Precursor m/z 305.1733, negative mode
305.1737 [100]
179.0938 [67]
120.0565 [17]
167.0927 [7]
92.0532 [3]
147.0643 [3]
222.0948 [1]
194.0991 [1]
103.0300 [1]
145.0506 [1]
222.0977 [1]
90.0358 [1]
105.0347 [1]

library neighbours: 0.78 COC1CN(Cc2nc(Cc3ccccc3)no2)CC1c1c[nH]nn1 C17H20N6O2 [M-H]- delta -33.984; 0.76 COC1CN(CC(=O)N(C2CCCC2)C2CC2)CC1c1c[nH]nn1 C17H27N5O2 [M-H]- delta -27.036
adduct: [M-H]-
formula: C14H22N6O2
fragments: 179.0938 C8H11N4O-; 167.0927 C7H11N4O-; 120.0565 C6H6N3-
groups: methoxy, tertiary amine, pyrrolidine
smiles: COC1CN(Cc2nc(CC(C)C)no2)CC1c1c[nH]nn1
instrument: Bruker timsTOF Pro 2
collision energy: 20/40/60 eV combined
ccs: 183.1
